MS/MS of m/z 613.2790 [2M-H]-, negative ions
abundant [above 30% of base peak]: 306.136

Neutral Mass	307.1433
Formula	C17H17N5O
Rdbe	12
Instrument	Bruker timsTOF Pro 2
Collision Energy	20 eV
Ccs	229.1
